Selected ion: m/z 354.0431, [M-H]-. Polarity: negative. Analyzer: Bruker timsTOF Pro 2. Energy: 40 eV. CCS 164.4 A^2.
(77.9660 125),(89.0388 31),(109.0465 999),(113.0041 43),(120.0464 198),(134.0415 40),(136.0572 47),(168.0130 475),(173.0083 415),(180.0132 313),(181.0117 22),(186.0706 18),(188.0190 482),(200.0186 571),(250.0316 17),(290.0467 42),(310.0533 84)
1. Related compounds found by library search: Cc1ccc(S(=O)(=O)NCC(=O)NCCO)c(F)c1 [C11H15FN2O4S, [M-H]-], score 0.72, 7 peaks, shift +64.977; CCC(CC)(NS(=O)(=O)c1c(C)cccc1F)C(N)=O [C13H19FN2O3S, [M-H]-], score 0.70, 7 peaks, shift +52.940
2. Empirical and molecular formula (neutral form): C13H13F4NO4S
3. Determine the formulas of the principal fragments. 200.0186 C8H7FNO2S-; 188.0190 C7H7FNO2S-; 109.0465 C4H7F2O-
4. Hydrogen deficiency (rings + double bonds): 6
5. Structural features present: carboxylic acid; sulfonamide; benzene ring; pyrrolidine; trifluoromethyl; aryl fluoride
6. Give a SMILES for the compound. c1(F)c(C)cccc1S(=O)(=O)N1CC(C(=O)O)C(C(F)(F)F)C1
